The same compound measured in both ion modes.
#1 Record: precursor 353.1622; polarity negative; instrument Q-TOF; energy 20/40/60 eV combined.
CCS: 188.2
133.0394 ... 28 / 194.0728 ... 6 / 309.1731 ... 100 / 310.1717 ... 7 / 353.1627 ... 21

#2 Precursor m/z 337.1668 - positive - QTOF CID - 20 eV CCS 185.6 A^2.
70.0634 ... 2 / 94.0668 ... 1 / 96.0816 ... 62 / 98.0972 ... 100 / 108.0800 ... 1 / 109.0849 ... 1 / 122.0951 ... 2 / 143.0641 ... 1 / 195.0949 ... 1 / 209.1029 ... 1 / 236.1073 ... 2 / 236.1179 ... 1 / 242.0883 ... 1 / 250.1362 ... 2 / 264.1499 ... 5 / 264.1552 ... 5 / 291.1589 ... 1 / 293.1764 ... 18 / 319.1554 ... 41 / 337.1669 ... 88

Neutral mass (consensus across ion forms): 354.1695 from 353.1622 as [M-H]-, 354.1701 from 337.1668 as [M+H-H2O]+
Neutral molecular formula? C19H22N4O3. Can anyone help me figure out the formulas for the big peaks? from the [M+H-H2O]+ precursor, 319.1554 C19H19N4O+; 293.1764 C18H21N4+; 264.1499 C17H18N3+; 98.0972 C6H12N+; 96.0816 C6H10N+. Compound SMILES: c1(C(=O)Nc2ccccc2NC2CCN(C)CC2)ccc(C(=O)O)nc1.
